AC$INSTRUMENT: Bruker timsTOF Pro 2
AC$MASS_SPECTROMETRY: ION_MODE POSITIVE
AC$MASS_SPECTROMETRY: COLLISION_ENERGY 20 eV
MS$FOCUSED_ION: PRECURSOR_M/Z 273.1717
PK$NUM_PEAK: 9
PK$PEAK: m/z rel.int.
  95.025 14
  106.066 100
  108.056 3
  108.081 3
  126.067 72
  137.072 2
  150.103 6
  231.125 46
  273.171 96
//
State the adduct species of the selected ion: [M+H]+. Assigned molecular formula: C15H20N4O. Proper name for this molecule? N-methyl-1-(propan-2-yl)-N-[1-(pyridin-3-yl)ethyl]-1H-pyrazole-5-carboxamide. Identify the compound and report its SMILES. c1(C(=O)N(C)C(C)c2cccnc2)ccnn1C(C)C.
